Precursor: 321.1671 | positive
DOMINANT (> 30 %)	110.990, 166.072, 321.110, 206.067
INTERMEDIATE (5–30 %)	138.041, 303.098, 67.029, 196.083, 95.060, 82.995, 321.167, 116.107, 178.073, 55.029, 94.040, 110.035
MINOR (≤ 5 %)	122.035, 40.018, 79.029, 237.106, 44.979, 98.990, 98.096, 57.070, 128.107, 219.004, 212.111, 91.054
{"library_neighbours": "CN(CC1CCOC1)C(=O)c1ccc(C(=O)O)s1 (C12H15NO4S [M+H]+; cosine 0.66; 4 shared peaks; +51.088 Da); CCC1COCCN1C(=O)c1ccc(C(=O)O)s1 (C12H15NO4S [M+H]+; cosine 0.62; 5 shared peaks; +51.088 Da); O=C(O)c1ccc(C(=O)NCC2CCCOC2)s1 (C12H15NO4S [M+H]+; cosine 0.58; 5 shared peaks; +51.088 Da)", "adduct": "[M+H]+", "candidate_formulas": "C16H23F3O3 (-0.3 ppm), C14H20N6O3 (+0.4 ppm), C12H22F2N6S (+1.1 ppm), C13H24F4O4 (-3.9 ppm); 17 CHNOPSFCl formulas within 5 ppm", "formula": "C14H20N6O3", "precursor_ion": "C14H21N6O3+", "smiles": "O=C(Cn1cnc2c(nnn2CC)c1=O)N1CC(C)OC(C)C1", "instrument": "Orbitrap ID-X, MSn scans merged into one pseudo-MS2", "collision_energy": "stepped or merged NCE 20/40/45/60"}
